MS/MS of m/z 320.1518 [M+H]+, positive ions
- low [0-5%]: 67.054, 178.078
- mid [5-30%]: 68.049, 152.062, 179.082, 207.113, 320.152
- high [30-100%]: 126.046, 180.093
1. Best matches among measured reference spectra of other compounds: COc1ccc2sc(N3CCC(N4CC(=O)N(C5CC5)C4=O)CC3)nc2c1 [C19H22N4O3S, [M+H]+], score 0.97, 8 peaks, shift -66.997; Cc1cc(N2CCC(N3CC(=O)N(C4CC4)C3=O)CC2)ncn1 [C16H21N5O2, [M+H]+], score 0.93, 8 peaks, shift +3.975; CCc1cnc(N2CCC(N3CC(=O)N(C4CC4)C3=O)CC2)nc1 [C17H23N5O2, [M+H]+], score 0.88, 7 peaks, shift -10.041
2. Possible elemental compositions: C15H18FN5O2 (+0.2 ppm), C10H21F4N5S (-2.7 ppm), C12H19F2N5O3 (-3.4 ppm), C18H17N5O (+3.8 ppm); 16 CHNOPSFCl formulas within 5 ppm
3. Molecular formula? C15H18FN5O2
4. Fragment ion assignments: 207.113 C11H15N2O2+; 180.093 C9H11FN3+; 179.082 C9H11N2O2+; 152.062 C7H7FN3+; 126.046 C5H5FN3+
5. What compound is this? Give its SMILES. N1(C2CC2)C(=O)CN(C2CCN(c3ncncc3F)CC2)C1=O
6. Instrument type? Orbitrap ID-X
7. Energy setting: NCE 45
